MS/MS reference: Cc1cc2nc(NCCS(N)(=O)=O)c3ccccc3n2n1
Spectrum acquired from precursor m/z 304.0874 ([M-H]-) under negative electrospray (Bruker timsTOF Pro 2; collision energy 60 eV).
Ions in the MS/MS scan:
strong (>30%): 61.971 78.974 79.981
medium (5-30%): 63.963 93.997 117.046
weak (<5%): 117.051
Ion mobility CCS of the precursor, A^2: 173.1
